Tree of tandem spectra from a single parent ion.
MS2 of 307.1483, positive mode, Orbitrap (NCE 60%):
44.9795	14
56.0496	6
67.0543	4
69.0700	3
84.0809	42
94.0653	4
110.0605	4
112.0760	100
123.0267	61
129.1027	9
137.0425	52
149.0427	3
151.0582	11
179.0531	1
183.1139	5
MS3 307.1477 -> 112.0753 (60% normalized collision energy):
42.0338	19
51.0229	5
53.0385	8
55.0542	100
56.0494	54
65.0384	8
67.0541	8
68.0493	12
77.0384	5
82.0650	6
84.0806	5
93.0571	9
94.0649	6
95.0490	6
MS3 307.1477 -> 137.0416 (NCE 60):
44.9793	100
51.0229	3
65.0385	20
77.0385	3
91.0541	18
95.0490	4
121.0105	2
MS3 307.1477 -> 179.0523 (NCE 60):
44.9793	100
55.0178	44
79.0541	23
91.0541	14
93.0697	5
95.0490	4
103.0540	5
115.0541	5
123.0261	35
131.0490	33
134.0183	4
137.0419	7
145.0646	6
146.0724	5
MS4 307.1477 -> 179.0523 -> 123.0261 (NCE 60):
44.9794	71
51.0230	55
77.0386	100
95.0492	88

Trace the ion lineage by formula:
C16H23N2O2S+ -(C10H13NOS)-> C6H10NO+
C16H23N2O2S+ -(C8H14N2O2)-> C8H9S+
C16H23N2O2S+ -(C6H12N2O)-> C10H11OS+ -(C3H4O)-> C7H7S+
1. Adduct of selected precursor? [M+H]+
2. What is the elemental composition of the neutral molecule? C16H22N2O2S
3. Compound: 1-(3-p-Tolylsulfanyl-propionyl)-piperidine-4-carboxylic acid amide
4. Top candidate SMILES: Cc1ccc(SCCC(=O)N2CCC(C(N)=O)CC2)cc1
